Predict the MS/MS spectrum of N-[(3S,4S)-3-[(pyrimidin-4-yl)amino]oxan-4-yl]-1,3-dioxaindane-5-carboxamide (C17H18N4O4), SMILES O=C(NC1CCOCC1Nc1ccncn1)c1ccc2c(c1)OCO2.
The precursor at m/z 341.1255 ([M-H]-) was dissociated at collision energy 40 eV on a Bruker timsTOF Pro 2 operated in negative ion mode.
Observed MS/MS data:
+++, >30%: m/z 91.0195 [C6H3O-]	94.0417 [C4H4N3-]	121.0293 [C7H5O2-]	190.0515 [C10H8NO3-]	219.0890 [C10H11N4O2-]	341.1266 [C17H17N4O4-]
++, 5-30%: m/z 93.0344 [C6H5O-]	146.0718 [C8H8N3-]	164.0356 [C8H6NO3-]	193.1093 [C9H13N4O-]	204.0657 [C11H10NO3-]	216.0676 [C12H10NO3-]
CCS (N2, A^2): 184.1
